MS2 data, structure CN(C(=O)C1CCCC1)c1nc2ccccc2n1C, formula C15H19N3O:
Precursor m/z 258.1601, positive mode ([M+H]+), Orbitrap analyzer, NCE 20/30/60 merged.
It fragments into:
strong (>30%): 69.070 [C5H9+] 110.096 [C7H12N+] 162.102 [C9H12N3+] 258.160 [C15H20N3O+]
medium (5-30%): 41.038 [C3H5+] 42.034 [C2H4N+] 146.071 [C8H8N3+] 147.079 [C8H9N3+]
